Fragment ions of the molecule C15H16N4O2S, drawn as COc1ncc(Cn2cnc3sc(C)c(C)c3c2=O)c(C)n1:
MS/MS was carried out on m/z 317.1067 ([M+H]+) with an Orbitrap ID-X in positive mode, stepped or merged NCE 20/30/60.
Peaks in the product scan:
42.0337	43
53.0384	42
68.0491	42
80.0492	71
81.0570	120
82.0648	93
94.0648	41
95.0600	27 [C5H7N2+]
96.0441	26
108.0441	28 [C6H6NO+]
109.0757	72 [C6H9N2+]
137.0707	999 [C7H9N2O+]
163.0323	23 [C8H7N2S+]
181.0430	129 [C8H9N2OS+]
317.1070	188 [C15H17N4O2S+]
